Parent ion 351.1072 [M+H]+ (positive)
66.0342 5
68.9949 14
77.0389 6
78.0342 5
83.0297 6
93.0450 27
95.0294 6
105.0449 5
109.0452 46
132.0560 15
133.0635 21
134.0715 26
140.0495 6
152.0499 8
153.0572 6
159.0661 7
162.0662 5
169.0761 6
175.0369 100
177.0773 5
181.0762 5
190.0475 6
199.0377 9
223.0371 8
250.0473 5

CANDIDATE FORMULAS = C20H21Cl2F (-1.5 ppm), C16H13F3N4O2 (+2.5 ppm), C10H18N6O6S (-2.7 ppm), C16H19N2O5P (-9.2 ppm); 106 CHNOPSFCl formulas within 10 ppm
FORMULA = C16H13F3N4O2
FRAGMENTS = 175.0369 C8H6F3O+, 134.0715 C7H8N3+, 132.0560 C7H6N3+
NAME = 3-methyl-N-{[4-(trifluoromethoxy)phenyl]methyl}-[1,2,4]triazolo[4,3-a]pyridine-6-carboxamide
SMILES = Cc1nnc2ccc(C(=O)NCc3ccc(OC(F)(F)F)cc3)cn12
INSTRUMENT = Bruker timsTOF Pro 2
COLLISION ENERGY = 60 eV
CCS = 187.5
